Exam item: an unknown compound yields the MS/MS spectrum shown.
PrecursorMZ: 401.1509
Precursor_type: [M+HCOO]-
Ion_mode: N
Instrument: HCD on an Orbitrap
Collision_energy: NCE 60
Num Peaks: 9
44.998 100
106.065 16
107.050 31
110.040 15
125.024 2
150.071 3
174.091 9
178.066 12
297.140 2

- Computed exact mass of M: 356.1536
- Molecular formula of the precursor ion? C21H22FN2O5-
- What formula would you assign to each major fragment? 110.040 C6H5FN-; 107.050 C7H7O-; 106.065 C7H8N-
- Fragment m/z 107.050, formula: C7H7O-
- Name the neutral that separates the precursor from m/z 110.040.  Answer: C15H17NO5
- Formula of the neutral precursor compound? C20H21FN2O3
- Index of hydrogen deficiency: 11
- Detected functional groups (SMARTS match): amide; lactam; benzene ring; aryl fluoride
- Report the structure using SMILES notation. Cc1ccc(OCC(=O)NCC2CC(=O)N(c3ccc(F)cc3)C2)cc1
